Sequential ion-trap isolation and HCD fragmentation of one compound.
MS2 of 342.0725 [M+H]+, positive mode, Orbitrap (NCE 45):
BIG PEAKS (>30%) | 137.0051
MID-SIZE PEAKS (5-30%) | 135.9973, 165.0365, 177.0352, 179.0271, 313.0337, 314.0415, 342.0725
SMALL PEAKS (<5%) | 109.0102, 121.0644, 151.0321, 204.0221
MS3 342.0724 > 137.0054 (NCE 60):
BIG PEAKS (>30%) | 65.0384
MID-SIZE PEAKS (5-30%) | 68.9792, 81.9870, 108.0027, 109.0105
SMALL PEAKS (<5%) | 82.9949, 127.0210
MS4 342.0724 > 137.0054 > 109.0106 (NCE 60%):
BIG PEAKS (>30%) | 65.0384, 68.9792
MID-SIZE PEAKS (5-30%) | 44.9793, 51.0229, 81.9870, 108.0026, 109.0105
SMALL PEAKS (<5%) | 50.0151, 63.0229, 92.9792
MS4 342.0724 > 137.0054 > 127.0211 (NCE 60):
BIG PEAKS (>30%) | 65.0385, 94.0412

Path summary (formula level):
C17H16N3OS2+ -(C10H11N3S)-> C7H5OS+ -(CO)-> C6H5S+
What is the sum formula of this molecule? C17H15N3OS2. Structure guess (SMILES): CCSc1ccc(C(=O)Nc2nc(-c3cccnc3)cs2)cc1. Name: 4-(ethylthio)-N-(4-(pyridin-3-yl)thiazol-2-yl)benzamide.
